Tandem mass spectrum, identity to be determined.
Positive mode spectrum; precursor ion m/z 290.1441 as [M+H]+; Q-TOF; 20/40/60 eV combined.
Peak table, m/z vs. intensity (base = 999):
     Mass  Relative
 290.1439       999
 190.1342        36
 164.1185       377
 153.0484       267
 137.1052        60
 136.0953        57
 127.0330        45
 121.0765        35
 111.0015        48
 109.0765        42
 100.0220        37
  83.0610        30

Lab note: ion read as [M+H]+, so M = 290.1441 - 1.0073 = 289.1368 Da.
18 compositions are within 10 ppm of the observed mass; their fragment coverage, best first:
C11H20FN5OS -1.5 ppm, 89%
C14H19N5S +2.4 ppm, 89%
C13H24ClN3S -3.9 ppm, 85%
C11H23N5S2 -9.2 ppm, 85%
Fragment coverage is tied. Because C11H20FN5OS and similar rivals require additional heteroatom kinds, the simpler C14H19N5S is chosen (+2.4 ppm; RDBE 8).
Fragments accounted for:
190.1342 C11H16N3+, loss of C3H4N2S
164.1185 C9H14N3+, loss of C5H6N2S
153.0484 C7H9N2S+, loss of C7H11N3
127.0330 C5H7N2S+, loss of C9H13N3
121.0765 C7H9N2+, loss of C7H11N3S
111.0015 C4H3N2S+, loss of C10H17N3
109.0765 C6H9N2+, loss of C8H11N3S
Putative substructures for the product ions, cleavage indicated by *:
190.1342 *CCN(CC*)c1cc(C)nc(CC)n1
153.0484 *CCN(CC*)c1nccs1
121.0765 *c1cc(C)nc(CC)n1
Answer: C14H19N5S, CCc1nc(C)cc(N2CCN(c3nccs3)CC2)n1
